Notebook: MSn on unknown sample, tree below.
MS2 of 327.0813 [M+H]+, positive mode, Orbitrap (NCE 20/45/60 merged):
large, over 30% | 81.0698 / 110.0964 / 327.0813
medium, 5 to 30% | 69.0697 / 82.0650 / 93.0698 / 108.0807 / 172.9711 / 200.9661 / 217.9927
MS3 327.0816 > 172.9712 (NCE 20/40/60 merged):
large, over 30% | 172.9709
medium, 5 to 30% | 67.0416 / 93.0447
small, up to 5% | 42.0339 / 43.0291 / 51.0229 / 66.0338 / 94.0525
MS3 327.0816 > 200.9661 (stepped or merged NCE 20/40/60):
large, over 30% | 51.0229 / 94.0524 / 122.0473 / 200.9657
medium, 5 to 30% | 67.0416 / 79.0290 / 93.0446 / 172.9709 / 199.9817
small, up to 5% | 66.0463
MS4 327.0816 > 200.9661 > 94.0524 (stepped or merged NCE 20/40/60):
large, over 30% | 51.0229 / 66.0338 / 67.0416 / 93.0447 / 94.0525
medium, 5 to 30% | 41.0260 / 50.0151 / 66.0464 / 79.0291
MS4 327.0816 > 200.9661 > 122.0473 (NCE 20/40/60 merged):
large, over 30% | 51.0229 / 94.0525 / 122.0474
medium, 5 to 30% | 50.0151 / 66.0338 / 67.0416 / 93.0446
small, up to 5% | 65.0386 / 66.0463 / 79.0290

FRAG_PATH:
C13H20BrN4O+ -(C8H14N2O)-> C5H6BrN2+
C13H20BrN4O+ -(C7H14N2)-> C6H6BrN2O+ -(CBrO)-> C5H6N2+
C13H20BrN4O+ -(C7H14N2)-> C6H6BrN2O+ -(Br)-> C6H6N2O+
1. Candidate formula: C13H19BrN4O
2. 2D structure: Cn1ncc(Br)c1CC(=O)NC12CCCC1NCC2
